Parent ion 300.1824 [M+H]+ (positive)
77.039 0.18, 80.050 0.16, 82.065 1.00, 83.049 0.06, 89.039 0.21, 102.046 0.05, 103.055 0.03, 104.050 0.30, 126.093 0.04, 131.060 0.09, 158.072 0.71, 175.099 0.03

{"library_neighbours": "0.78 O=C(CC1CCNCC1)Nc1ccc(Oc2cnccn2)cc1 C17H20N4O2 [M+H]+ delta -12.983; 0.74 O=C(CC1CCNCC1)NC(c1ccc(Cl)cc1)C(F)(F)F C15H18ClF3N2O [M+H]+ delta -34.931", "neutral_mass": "299.1746", "formula": "C16H21N5O", "fragments": "158.072 C9H8N3+; 126.093 C7H12NO+; 104.050 C7H6N+; 89.039 C7H5+; 83.049 C5H7O+; 82.065 C5H8N+; 80.050 C5H6N+; 77.039 C6H5+", "diagnostic_ions": "77.039 = phenyl", "smiles": "O=C(CC1CCNCC1)NCc1cccc(-n2cncn2)c1", "instrument": "Bruker timsTOF Pro 2", "collision_energy": "60 eV", "ccs": "165.8"}
